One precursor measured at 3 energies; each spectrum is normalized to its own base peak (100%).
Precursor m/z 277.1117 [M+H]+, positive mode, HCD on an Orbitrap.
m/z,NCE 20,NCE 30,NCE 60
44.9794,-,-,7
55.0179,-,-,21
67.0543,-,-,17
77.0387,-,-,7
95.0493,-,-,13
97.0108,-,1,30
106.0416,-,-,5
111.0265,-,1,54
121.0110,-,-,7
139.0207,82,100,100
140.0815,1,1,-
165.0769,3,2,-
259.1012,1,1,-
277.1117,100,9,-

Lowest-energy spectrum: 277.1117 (C13H17N4OS+) on top. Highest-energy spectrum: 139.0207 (C7H7OS+) on top.
FRAGMENTS: 139.0207 C7H7OS+; 111.0265 C6H7S+; 97.0108 C5H5S+
FORMULA: C13H16N4OS
SMILES: CCc1ccsc1C(=O)Nc1nnc(C)n1C1CC1
